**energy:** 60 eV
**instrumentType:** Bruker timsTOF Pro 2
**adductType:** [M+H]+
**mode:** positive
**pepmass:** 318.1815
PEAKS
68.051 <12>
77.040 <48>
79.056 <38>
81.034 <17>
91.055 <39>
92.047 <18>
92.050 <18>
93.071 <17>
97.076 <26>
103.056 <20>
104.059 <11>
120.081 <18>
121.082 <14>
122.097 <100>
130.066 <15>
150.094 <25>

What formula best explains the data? C17H23N3O3
Identify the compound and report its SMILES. CC(=O)N1CCC(NC(=O)N2CCC=C(c3ccco3)C2)CC1
